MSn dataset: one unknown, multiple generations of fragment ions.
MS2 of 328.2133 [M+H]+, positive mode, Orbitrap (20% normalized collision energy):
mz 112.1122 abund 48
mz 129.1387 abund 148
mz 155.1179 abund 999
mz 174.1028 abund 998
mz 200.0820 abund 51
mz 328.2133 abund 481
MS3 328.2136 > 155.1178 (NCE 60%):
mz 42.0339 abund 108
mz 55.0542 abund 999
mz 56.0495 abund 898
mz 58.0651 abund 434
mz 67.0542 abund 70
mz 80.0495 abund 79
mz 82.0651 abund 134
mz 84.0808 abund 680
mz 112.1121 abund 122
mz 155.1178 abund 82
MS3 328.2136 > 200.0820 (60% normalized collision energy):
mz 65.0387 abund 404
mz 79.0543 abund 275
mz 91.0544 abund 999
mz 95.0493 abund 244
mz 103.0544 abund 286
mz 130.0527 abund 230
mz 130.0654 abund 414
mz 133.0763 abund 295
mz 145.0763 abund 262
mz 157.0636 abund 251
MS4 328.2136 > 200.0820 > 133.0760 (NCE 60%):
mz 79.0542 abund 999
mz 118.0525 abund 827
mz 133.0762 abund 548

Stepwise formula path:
C18H26N5O+ -(C10H11N3)-> C8H15N2O+
C18H26N5O+ -(C7H16N2)-> C11H10N3O+
{"formula": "C18H25N5O", "smiles": "CCN1CCC(NC(=O)Nc2ccnn2-c2ccccc2C)CC1"}
